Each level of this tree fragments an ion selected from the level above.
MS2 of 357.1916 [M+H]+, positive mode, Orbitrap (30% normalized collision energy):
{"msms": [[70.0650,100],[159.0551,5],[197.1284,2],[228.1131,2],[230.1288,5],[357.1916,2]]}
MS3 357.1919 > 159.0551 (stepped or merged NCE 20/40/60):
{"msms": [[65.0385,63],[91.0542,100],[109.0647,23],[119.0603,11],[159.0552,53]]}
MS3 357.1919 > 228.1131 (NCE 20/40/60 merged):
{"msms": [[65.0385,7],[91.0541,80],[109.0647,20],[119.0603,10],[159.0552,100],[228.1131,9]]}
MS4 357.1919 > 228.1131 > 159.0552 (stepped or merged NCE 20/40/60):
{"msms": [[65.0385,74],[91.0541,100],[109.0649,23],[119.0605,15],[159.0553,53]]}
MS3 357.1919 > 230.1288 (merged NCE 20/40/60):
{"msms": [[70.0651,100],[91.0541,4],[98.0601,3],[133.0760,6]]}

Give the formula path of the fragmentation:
C19H25N4O3+ -(C10H18N2O2)-> C9H7N2O+
C19H25N4O3+ -(C6H11NO2)-> C13H14N3O+ -(C4H7N)-> C9H7N2O+
C19H25N4O3+ -(C6H9NO2)-> C13H16N3O+
1. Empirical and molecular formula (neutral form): C19H24N4O3
2. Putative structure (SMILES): Cc1cccc(-c2noc(C3CCCN3C(=O)NCC3CCCO3)n2)c1
3. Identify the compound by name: 2-[3-(3-METHYLPHENYL)-1,2,4-OXADIAZOL-5-YL]-N-[(OXOLAN-2-YL)METHYL]PYRROLIDINE-1-CARBOXAMIDE
